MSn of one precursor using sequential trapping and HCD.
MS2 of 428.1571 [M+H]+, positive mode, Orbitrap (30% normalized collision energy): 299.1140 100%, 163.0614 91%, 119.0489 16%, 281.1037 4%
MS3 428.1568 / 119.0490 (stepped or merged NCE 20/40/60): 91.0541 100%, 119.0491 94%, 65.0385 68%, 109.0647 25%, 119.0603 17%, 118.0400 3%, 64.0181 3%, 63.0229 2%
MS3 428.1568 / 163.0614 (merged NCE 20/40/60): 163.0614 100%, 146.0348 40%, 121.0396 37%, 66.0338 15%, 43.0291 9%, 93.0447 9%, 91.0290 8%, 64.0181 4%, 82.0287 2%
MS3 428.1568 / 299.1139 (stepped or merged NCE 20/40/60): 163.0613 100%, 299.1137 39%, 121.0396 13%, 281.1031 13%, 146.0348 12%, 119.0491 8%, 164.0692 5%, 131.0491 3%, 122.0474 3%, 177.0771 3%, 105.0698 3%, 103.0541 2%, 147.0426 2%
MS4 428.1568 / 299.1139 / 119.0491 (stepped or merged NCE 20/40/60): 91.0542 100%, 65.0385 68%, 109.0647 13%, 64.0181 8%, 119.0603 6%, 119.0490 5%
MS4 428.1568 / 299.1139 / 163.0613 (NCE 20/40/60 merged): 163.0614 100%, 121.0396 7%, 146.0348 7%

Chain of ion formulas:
C20H22N5O6+, minus C12H15N5O5 gives C8H7O+
C20H22N5O6+, minus C13H15NO5 gives C7H7N4O+
Q: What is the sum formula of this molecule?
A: C20H21N5O6
Q: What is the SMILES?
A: NC1=NC(=O)C2C(CCc3ccc(C(=O)NC(CCC(=O)O)C(=O)O)cc3)=CN=C2N1
Q: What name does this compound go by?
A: Pemetrexed (disodium hemipenta
